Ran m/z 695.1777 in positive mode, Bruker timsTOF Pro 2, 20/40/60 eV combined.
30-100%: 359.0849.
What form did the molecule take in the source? [2M+Na]+. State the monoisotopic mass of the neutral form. 336.0944. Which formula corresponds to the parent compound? C16H17FN2O3S. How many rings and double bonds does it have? 9.
